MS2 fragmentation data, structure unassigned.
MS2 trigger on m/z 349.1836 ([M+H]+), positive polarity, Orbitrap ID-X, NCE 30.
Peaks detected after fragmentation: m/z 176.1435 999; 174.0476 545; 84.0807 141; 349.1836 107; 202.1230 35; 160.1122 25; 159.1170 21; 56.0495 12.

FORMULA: C18H22F2N4O
SMILES: Cc1ccccc1C1CCN(C(=O)Nc2ccn(CC(F)F)n2)CC1
